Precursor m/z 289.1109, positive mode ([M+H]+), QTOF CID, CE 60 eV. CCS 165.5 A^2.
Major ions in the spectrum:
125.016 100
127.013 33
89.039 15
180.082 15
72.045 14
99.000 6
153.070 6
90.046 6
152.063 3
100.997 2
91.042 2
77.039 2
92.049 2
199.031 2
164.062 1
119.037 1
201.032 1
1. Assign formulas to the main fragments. 180.082 C13H10N+, 125.016 C7H6Cl+, 90.046 C7H6+, 89.039 C7H5+, 72.045 C3H6NO+
2. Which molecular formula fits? C16H17ClN2O
3. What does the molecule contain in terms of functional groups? amide; aniline nitrogen; benzene ring; aryl chloride
4. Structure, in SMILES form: CN(C)C(=O)c1cccc(NCc2ccccc2Cl)c1
